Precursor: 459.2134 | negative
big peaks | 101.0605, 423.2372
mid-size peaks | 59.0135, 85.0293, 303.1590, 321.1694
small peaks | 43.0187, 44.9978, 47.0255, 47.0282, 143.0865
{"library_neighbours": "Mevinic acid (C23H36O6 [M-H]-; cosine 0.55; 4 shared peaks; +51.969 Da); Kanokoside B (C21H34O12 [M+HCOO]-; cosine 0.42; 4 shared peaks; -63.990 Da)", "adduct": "[M+Cl]-", "formula": "C23H36O7", "fragments": "423.2372 C23H35O7-, 321.1694 C18H25O5-, 303.1590 C18H23O4-, 101.0605 C5H9O2-, 85.0293 C4H5O2-, 59.0135 C2H3O2-", "rdbe": "6", "class": "Hydroxy acids and derivatives / Medium-chain hydroxy acids and derivatives", "smiles": "CCC(C)C(=O)OC1CC(O)C=C2C=CC(C)C(CCC(O)CC(O)CC(=O)O)C21", "name": "pravastatin", "main_family": "Trichocomaceae", "instrument": "Orbitrap ID-X, MSn scans merged into one pseudo-MS2", "collision_energy": "stepped or merged NCE 15/20/40/60"}
